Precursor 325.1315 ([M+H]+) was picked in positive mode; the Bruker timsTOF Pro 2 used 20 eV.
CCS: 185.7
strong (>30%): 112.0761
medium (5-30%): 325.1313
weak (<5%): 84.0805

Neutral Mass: 324.1241
Formula: C16H21ClN2O3
Smiles: CC(C)Oc1ccc(NC(=O)C2CCCC(=O)N2C)c(Cl)c1
Name: N-[2-chloro-4-(propan-2-yloxy)phenyl]-1-methyl-6-oxopiperidine-2-carboxamide
